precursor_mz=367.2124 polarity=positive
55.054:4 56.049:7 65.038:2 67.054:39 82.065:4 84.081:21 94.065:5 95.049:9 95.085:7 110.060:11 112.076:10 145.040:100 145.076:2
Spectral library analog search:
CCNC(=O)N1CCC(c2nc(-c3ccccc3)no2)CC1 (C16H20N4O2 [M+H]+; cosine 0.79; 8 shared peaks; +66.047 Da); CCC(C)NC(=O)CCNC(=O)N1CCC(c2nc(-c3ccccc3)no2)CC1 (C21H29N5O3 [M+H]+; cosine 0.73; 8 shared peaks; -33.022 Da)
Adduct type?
[M+H]+
Formula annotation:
C21H26N4O2
What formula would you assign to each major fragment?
145.040 C8H5N2O+; 112.076 C6H10NO+; 110.060 C6H8NO+; 95.085 C7H11+; 95.049 C6H7O+; 84.081 C5H10N+; 67.054 C5H7+; 56.049 C3H6N+
Suggested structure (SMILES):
O=C(NCCC1=CCCC1)N1CCC(c2nc(-c3ccccc3)no2)CC1
State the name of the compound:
N-[2-(cyclopent-1-en-1-yl)ethyl]-4-(3-phenyl-1,2,4-oxadiazol-5-yl)piperidine-1-carboxamide
Instrument:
Orbitrap ID-X
Collision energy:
NCE 60
